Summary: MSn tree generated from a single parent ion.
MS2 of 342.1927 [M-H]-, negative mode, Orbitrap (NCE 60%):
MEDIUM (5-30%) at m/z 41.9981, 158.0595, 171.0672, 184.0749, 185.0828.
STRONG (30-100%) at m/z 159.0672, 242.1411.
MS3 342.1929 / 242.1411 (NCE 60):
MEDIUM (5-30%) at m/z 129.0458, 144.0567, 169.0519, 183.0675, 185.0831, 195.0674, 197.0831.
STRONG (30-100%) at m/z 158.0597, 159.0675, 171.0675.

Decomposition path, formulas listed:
C18H24N5O2-, minus C5H8O2 gives C13H16N5-
From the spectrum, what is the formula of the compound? C18H25N5O2. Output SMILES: c1(N2CCCN(C(=O)OC(C)(C)C)CC2)cc(-c2ccncc2)[nH]n1.
